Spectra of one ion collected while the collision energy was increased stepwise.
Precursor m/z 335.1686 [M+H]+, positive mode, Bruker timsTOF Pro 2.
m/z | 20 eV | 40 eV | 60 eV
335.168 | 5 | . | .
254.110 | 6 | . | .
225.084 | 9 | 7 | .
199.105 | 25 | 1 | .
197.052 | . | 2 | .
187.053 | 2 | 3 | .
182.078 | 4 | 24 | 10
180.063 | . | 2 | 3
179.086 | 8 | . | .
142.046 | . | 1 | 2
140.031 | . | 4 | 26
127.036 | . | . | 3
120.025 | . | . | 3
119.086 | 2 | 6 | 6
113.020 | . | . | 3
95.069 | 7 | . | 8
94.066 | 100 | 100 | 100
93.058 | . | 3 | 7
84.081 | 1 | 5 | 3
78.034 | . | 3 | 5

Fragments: 199.105 C10H13F2N2+, 182.078 C10H10F2N+, 140.031 C7H4F2N+, 94.066 C6H8N+
Formula: C17H20F2N4O
Smiles: Cn1ccc(CNC(=O)NC2CCN(c3ccc(F)cc3F)C2)c1
